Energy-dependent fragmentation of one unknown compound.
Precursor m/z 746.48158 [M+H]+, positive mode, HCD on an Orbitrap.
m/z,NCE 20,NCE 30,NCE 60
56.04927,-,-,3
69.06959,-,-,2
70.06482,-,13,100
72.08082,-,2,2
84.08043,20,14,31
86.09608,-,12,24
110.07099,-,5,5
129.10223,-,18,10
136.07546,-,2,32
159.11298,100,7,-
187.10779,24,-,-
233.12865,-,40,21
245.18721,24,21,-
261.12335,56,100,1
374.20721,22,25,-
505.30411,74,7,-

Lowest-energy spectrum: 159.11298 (C7H15N2O2+) on top. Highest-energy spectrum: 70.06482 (C4H8N+) on top.
- Label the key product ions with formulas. 374.20721 C20H28N3O4+, 261.12335 C14H17N2O3+, 233.12865 C13H17N2O2+, 187.10779 C8H15N2O3+, 159.11298 C7H15N2O2+, 136.07546 C8H10NO+, 129.10223 C6H13N2O+, 86.09608 C5H12N+
- What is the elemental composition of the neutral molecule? C38H63N7O8
- Annotation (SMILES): CCC(C)C(NC(=O)C(Cc1ccc(O)cc1)NC(=O)C1CCCN1C(=O)C(NC(=O)C(N)CCCCN)C(C)CC)C(=O)NC(CC(C)C)C(=O)O
- Proposed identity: Neuromedin N
